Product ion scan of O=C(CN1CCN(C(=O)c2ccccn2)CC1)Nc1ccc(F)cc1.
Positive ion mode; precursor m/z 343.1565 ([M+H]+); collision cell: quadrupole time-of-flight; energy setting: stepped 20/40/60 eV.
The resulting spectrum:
# Ion m/z	Relative intensity %
78.0341	65
97.0767	18
98.0845	61
99.0919	30
105.0454	28
106.0295	23
149.0717	81
175.0871	18
204.1138	93
300.1137	11
325.1461	10
343.1570	100
CCS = 182.9
